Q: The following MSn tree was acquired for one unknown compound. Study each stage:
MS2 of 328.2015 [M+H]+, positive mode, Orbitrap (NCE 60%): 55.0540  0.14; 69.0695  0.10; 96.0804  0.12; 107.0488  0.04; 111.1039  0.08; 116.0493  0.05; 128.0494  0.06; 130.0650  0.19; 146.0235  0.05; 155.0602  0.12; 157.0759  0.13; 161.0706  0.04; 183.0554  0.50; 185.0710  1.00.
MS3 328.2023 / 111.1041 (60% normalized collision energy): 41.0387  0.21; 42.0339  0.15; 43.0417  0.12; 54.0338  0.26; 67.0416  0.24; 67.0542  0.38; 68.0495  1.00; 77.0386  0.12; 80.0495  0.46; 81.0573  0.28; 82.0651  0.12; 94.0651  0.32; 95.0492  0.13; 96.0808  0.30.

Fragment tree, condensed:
C19H26N3O2+, minus C12H13N2O2 gives C7H13N+
formula: C19H25N3O2
smiles: c1ccccc1-n1ncc(C(=O)N2CC(C)CC(C)C2)c1COC
